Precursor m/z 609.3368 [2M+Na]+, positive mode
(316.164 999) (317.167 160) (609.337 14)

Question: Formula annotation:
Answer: C15H23N3O3
Question: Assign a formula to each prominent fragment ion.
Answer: 316.164 C15H23N3NaO3+
Question: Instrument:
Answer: Bruker timsTOF Pro 2
Question: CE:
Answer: 20 eV
Question: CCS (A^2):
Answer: 245.9
